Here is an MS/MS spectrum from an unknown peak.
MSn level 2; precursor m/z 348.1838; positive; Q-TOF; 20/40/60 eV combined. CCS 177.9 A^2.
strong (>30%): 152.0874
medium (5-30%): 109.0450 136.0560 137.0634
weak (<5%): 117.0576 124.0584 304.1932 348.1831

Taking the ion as [M+H]+, the neutral mass is 348.1838 - 1.0073 = 347.1765 Da.
Of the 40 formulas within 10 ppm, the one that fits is C17H22FN5O2 (+2.2 ppm, RDBE 9).
Key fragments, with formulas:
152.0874 C9H11FN+, loss of C8H12N4O2
137.0634 C8H8FN+, loss of C9H15N4O2
136.0560 C8H7FN+, loss of C9H16N4O2
109.0450 C7H6F+, loss of C10H17N5O2; fluorobenzyl
Matched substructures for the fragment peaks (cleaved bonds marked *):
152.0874 *Cc1cc(F)ccc1N(C)C
137.0634 *c1cc(F)ccc1N(C)C
136.0560 *c1cc(F)ccc1N(C)C
109.0450 *Cc1cc(F)ccc1*
On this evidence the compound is 1-(1-{[2-(dimethylamino)-5-fluorophenyl]methyl}piperidin-3-yl)-1H-1,2,3-triazole-4-carboxylic acid (C17H22FN5O2), SMILES CN(C)c1ccc(F)cc1CN1CCCC(n2cc(C(=O)O)nn2)C1.
